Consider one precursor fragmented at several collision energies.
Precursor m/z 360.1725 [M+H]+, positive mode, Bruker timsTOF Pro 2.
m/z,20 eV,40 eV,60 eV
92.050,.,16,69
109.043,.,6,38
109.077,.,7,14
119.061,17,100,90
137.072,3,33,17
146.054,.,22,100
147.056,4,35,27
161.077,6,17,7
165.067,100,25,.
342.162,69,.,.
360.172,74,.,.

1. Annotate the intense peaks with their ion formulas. 342.162 C19H21FN3O2+; 161.077 C11H10F+; 109.043 C7H6F+
2. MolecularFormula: C19H22FN3O3
3. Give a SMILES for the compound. O=C(NC1CC(O)(Cc2cccc(F)c2)C1)c1c[nH]nc1C1CCOC1
4. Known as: N-{3-[(3-fluorophenyl)methyl]-3-hydroxycyclobutyl}-3-(oxolan-3-yl)-1H-pyrazole-4-carboxamide
